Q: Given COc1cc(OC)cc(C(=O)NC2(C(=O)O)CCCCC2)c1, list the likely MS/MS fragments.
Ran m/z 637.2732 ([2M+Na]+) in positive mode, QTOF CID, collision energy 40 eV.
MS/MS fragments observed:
high (> 30 %):
330.131
mid (5–30 %):
204.064	120.079	205.048
